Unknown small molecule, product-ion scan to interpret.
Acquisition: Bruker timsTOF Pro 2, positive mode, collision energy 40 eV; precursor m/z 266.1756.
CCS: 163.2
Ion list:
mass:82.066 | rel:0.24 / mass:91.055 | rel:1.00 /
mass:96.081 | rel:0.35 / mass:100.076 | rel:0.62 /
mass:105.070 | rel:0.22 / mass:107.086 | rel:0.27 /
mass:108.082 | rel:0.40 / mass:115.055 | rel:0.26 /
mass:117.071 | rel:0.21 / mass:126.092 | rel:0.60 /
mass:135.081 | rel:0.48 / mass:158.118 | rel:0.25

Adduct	[M+H]+
Formula	C15H23NO3
Smiles	COC1CC(CO)N(CCOc2cccc(C)c2)C1
Name	[(2S,4S)-4-methoxy-1-[2-(3-methylphenoxy)ethyl]pyrrolidin-2-yl]methanol
